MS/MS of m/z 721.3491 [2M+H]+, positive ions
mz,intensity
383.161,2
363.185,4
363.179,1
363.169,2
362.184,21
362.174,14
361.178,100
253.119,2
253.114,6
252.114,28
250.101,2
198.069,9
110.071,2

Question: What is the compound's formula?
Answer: C20H20N6O
Question: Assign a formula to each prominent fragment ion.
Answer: 361.178 C20H21N6O+, 252.114 C15H14N3O+
Question: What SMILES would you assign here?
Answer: n1cccc(N(C)C2CCN(c3ncnc4c3oc3ccccc34)CC2)n1
Question: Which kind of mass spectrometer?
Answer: Bruker timsTOF Pro 2
Question: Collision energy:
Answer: 20/40/60 eV combined
